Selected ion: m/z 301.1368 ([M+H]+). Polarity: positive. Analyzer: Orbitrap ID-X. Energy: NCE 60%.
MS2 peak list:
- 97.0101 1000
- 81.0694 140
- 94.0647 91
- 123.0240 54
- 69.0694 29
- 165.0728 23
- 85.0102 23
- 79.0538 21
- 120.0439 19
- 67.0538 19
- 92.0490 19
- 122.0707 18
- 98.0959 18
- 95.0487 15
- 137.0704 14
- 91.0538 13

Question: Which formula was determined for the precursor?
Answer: C17H21N2OS+
Question: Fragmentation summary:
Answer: 97.0101 C5H5S+; 94.0647 C6H8N+; 81.0694 C6H9+
Question: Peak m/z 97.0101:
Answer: C5H5S+
Question: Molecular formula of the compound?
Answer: C17H20N2OS
Question: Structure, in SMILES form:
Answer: O=C(NCC1(c2cccs2)CCCC1)Nc1ccccc1
